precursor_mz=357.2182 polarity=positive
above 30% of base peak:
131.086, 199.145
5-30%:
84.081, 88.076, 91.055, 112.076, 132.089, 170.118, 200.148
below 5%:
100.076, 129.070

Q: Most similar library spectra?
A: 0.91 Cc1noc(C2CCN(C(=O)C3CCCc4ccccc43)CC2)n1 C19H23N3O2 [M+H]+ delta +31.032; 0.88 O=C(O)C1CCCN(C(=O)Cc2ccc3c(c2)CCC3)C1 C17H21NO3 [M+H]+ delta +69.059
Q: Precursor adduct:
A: [M+H]+
Q: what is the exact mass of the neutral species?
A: 356.2100
Q: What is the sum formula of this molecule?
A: C21H28N2O3
Q: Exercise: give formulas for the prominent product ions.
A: 199.145 C10H19N2O2+, 170.118 C9H16NO2+, 131.086 C10H11+, 112.076 C6H10NO+, 100.076 C5H10NO+, 91.055 C7H7+, 88.076 C4H10NO+, 84.081 C5H10N+
Q: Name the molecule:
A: 4-[1-(1,2,3,4-tetrahydronaphthalene-1-carbonyl)piperidine-3-carbonyl]morpholine
Q: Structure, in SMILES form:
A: O=C(C1CCCN(C(=O)C2CCCc3ccccc32)C1)N1CCOCC1
Q: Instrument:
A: Bruker timsTOF Pro 2
Q: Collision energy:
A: 40 eV
Q: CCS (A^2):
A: 186.3
